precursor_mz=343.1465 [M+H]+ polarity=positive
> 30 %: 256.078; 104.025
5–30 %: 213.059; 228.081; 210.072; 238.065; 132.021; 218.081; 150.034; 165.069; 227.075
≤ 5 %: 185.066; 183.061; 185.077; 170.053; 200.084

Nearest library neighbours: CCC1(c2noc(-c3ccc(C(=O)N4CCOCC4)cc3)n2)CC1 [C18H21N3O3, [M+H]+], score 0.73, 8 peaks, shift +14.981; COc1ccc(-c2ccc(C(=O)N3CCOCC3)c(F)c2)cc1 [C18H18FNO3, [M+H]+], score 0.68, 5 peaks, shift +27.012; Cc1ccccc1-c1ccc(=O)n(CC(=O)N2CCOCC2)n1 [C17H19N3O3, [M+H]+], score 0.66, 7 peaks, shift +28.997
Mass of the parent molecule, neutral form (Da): 342.1380
Possible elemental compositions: C19H19FN2O3 (+3.7 ppm), C13H28Cl2N4S (-5.7 ppm), C14H28ClFN2S2 (+7.5 ppm); 64 CHNOPSFCl formulas within 10 ppm
Provide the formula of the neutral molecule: C19H19FN2O3
Compound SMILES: Cc1c(F)cccc1NC(=O)c1ccc(C(=O)N2CCOCC2)cc1
What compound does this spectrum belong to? N-(3-fluoro-2-methylphenyl)-4-(morpholine-4-carbonyl)benzamide
Which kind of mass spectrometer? Bruker timsTOF Pro 2
Energy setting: 40 eV
CCS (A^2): 189.7
